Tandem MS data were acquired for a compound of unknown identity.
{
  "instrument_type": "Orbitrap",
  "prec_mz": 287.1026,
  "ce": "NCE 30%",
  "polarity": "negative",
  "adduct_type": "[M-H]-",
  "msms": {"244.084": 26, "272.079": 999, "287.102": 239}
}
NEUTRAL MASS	288.1110
PRECURSOR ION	C15H15N2O4-
FRAGMENTS	272.079 C14H12N2O4-
NEUTRAL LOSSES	CH3 (a methyl radical) to 272.079
FORMULA	C15H16N2O4
RDBE	9
CLASS	1,4-benzodiazepines
NP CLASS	Alkaloids; Anthranilic acid alkaloids; Benzodiazepine alkaloids
GROUPS	lactam, phenol, methoxy, benzene ring
SMILES	CC=C1CC2C(=O)Nc3cc(O)c(OC)cc3C(=O)N2C1
NAME	Oxotomaymycin
